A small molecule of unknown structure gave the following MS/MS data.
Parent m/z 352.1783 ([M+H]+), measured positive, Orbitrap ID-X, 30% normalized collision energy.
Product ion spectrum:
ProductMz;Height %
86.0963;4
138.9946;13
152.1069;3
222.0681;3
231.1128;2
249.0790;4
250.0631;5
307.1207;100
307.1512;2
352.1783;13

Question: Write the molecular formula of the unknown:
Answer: C18H26ClN3O2
Question: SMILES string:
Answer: CN(C)CCCNC(=O)C1CCN(C(=O)c2ccccc2Cl)CC1
